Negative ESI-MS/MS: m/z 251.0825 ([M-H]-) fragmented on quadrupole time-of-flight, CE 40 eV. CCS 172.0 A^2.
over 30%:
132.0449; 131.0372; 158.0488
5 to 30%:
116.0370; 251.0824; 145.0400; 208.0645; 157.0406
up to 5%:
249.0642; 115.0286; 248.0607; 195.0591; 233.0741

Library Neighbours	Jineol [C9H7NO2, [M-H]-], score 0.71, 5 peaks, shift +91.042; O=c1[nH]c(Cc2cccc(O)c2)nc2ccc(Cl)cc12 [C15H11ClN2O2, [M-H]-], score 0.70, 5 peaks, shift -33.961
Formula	C15H12N2O2
Fragments	158.0488 C9H6N2O-; 157.0406 C9H5N2O-; 145.0400 C8H5N2O-; 116.0370 C7H4N2-
Rdbe	11
Smiles	O=c1[nH]c(Cc2ccc(O)cc2)nc2ccccc12
Name	2-(4-hydroxybenzyl)quinazolin-4(3H)-one
Main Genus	Isaria
